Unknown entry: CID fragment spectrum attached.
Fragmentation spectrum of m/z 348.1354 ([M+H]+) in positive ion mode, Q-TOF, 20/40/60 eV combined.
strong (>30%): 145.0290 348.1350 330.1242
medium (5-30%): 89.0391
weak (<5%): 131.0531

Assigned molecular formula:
C20H17N3O3
What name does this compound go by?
N-(1,5-dimethyl-3-oxo-2-phenyl-2,3-dihydro-1H-pyrazol-4-yl)-1-benzofuran-2-carboxamide
Tentative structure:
Cc1c(NC(=O)c2cc3ccccc3o2)c(=O)n(-c2ccccc2)n1C
